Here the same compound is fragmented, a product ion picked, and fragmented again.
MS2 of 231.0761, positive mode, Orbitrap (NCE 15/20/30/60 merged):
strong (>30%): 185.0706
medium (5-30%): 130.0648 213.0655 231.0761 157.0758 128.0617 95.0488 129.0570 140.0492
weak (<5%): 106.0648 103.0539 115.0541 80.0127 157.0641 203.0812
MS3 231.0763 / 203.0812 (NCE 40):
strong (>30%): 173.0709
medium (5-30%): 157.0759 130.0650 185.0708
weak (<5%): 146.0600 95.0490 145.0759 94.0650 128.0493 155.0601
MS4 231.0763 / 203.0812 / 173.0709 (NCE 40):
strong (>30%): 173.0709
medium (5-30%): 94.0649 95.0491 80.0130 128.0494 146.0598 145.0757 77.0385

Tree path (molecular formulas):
C12H11N2O3+, minus CO gives C11H11N2O2+, minus CH2O gives C10H9N2O+
Ionization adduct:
[M+H]+
Which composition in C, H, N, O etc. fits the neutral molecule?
C12H10N2O3
Propose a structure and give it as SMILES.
O=C(O)Cn1nc(-c2ccccc2)ccc1=O
